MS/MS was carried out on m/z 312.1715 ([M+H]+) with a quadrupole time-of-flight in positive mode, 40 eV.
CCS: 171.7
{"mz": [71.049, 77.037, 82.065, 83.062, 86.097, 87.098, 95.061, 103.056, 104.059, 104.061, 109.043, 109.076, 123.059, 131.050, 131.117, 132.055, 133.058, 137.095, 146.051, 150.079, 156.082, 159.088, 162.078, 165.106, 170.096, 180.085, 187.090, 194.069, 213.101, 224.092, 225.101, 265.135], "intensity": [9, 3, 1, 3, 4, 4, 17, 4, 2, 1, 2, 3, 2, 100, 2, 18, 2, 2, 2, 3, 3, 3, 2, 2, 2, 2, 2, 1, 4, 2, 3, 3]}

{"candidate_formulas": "C15H22FN3O3 (-1.0 ppm), C16H26NO3P (-2.6 ppm), C18H21N3O2 (+2.7 ppm), C10H26ClN7S (-5.4 ppm); 25 CHNOPSFCl formulas within 10 ppm", "formula": "C18H21N3O2", "smiles": "Cn1cc(C2OCCCC2NCc2coc3ccccc23)cn1", "name": "(2R,3S)-N-[(1-benzofuran-3-yl)methyl]-2-(1-methyl-1H-pyrazol-4-yl)oxan-3-amine"}
